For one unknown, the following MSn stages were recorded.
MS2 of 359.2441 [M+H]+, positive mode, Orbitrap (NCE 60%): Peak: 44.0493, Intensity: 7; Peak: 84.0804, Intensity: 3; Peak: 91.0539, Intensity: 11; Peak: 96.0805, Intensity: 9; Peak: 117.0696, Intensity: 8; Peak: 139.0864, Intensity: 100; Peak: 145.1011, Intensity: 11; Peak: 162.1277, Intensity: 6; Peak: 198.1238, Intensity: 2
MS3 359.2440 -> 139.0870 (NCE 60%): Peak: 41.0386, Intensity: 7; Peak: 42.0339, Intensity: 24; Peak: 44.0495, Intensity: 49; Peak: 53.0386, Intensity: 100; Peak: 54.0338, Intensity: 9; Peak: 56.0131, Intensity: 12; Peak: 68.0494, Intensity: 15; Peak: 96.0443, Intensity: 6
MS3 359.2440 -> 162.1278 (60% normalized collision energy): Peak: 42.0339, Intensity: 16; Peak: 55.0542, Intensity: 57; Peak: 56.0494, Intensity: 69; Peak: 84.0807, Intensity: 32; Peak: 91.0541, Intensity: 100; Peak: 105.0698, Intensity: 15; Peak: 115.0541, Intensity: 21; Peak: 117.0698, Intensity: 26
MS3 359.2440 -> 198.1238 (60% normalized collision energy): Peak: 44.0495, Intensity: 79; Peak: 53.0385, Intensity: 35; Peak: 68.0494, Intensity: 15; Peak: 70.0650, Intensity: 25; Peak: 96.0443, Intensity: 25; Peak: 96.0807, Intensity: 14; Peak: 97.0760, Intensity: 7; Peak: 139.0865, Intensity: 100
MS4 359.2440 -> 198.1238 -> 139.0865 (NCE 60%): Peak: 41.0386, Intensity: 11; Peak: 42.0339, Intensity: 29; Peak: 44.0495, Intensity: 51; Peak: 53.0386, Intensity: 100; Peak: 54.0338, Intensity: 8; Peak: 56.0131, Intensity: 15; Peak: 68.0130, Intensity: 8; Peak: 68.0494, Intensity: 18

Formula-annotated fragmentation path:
C20H31N4O2+ -(C13H20N2O)-> C7H11N2O+
C20H31N4O2+ -(C9H15N3O2)-> C11H16N+
C20H31N4O2+ -(C11H15N)-> C9H16N3O2+ -(C2H5NO)-> C7H11N2O+
Question: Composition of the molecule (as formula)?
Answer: C20H30N4O2
Question: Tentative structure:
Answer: CNC(=O)CN1CCC(NC(=O)N2CCC(c3ccccc3)CC2)CC1
